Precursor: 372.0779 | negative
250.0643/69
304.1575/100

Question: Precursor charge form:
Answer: [M+Cl]-
Question: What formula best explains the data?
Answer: C17H20ClNO4
Question: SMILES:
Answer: o1cccc1C(O)CCNC(=O)C(C)(C)Oc1ccc(Cl)cc1
Question: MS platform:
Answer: Orbitrap ID-X
Question: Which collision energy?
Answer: NCE 20%
